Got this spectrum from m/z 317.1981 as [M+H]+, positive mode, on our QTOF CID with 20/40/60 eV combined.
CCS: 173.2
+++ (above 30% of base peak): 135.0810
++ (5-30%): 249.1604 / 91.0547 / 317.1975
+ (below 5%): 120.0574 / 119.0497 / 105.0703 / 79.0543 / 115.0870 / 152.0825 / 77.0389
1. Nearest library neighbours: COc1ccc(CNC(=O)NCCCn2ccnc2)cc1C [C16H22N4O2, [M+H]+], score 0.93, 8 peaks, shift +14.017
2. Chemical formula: C17H24N4O2
3. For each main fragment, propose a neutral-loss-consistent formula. 249.1604 C14H21N2O2+; 135.0810 C9H11O+; 91.0547 C7H7+
4. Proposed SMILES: C(c1ccc(OC)c(C)c1)N(C)C(=O)NCCCn1ccnc1
5. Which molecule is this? 3-[3-(1H-imidazol-1-yl)propyl]-1-[(4-methoxy-3-methylphenyl)methyl]-1-methylurea
